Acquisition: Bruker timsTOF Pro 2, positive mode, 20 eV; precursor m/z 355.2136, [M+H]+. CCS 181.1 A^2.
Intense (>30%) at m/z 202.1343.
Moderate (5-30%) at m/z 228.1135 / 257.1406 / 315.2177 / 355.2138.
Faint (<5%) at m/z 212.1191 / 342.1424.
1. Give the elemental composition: C20H26N4O2
2. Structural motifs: aniline nitrogen; urea; benzene ring; indole; piperazine
3. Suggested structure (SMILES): C=CC1OCCC1CNC(=O)N1CCN(c2cccc3[nH]ccc23)CC1
4. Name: rac-N-{[(2R,3R)-2-ethenyloxolan-3-yl]methyl}-4-(1H-indol-4-yl)piperazine-1-carboxamide
